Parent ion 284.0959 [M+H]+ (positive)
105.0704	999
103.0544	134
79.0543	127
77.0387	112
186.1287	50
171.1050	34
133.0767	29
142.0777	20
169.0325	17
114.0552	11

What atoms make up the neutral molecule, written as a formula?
C13H17NO4S
Note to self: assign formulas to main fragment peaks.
105.0704 C8H9+; 103.0544 C8H7+; 77.0387 C6H5+
What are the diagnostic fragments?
77.0387 = phenyl
Q: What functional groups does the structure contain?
carboxylic acid; sulfonamide; benzene ring; pyrrolidine
Structure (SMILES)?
Cc1ccc(S(=O)(=O)N2CCC(C(=O)O)C2)cc1C
Any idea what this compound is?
1-(3,4-dimethylbenzenesulfonyl)pyrrolidine-3-carboxylic acid
Which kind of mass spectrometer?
Bruker timsTOF Pro 2
CE:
40 eV
Collision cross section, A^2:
161.0
